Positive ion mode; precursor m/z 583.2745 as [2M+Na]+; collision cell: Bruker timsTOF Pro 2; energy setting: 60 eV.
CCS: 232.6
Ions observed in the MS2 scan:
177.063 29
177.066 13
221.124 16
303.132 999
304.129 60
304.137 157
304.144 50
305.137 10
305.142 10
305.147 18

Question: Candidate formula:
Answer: C14H20N2O4
Question: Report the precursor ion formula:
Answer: C28H40N4NaO8+
Question: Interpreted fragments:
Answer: 303.132 C14H20N2NaO4+
Question: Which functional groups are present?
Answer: ester, amide, methoxy
Question: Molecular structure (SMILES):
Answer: COC(=O)C1(N(C)C(=O)c2ncoc2C)CCCCC1
Question: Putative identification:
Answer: methyl 1-(N-methyl-5-methyl-1,3-oxazole-4-amido)cyclohexane-1-carboxylate
